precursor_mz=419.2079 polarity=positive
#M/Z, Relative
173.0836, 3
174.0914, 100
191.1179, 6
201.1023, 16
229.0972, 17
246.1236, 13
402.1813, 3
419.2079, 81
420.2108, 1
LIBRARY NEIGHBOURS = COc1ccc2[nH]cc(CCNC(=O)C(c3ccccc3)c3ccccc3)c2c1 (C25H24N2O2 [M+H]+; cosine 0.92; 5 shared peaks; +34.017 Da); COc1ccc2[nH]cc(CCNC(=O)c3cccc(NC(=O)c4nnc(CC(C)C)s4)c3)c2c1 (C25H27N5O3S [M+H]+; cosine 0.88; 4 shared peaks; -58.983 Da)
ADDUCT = [M+H]+
NEUTRAL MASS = 418.2005
FORMULA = C24H26N4O3
PRECURSOR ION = C24H27N4O3+
SMILES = COc1ccc(-c2n[nH]c(C)c2CC(=O)NCCc2c[nH]c3ccc(OC)cc23)cc1
INSTRUMENT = Orbitrap ID-X
COLLISION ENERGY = NCE 20
